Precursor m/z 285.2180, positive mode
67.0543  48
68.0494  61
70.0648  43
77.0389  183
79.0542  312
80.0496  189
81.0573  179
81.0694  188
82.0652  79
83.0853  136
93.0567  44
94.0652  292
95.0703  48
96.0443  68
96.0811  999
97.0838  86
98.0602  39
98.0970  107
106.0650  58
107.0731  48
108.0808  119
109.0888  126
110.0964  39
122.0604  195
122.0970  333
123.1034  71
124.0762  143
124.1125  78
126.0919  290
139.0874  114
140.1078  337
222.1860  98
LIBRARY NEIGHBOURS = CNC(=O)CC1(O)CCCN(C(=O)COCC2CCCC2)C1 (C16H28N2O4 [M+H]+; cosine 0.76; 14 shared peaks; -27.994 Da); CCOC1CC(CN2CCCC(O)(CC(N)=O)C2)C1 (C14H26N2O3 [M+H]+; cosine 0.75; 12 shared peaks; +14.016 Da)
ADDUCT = [M+H]+
FORMULA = C15H28N2O3
PRECURSOR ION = C15H29N2O3+
FRAGMENTS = 140.1078 C8H14NO+; 126.0919 C7H12NO+; 122.0970 C8H12N+; 122.0604 C7H8NO+; 96.0811 C6H10N+; 94.0652 C6H8N+; 80.0496 C5H6N+; 79.0542 C6H7+
SMILES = C1CCC(COCCN2CCCC(O)(CC(N)=O)C2)C1
INSTRUMENT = Bruker timsTOF Pro 2
COLLISION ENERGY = 60 eV
CCS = 169.9
